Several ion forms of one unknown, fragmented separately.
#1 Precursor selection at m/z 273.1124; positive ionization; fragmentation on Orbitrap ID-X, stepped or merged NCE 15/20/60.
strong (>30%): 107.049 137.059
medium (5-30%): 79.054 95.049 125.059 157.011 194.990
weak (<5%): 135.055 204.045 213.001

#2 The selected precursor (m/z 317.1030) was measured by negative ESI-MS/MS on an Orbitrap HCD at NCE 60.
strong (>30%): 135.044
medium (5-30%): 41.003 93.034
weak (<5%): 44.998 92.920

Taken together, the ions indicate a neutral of 272.1051 from 273.1124 as [M+H]+, 272.1048 from 317.1030 as [M+HCOO]-.
Anyone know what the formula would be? C16H16O4
Note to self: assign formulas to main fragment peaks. from the [M+HCOO]- precursor, 41.003 C2HO-
State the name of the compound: Loureirin C
Compound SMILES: COc1cc(O)ccc1CCC(=O)c1ccc(O)cc1
Which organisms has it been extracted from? Dracaena draco, Dracaena cochinchinensis and 2 more
